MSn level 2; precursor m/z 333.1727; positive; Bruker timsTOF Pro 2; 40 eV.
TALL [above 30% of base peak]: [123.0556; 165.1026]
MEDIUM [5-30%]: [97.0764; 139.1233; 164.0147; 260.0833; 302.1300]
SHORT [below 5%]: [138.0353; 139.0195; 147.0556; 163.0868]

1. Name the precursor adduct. [M+H]+
2. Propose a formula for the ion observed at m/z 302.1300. C16H17FN3O2+
3. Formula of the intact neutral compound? C17H21FN4O2
4. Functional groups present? amide, benzene ring, pyrazole, aryl fluoride
5. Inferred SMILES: CCCn1nc(C)c(C(=O)Nc2ccc(F)c(C(=O)NC)c2)c1C
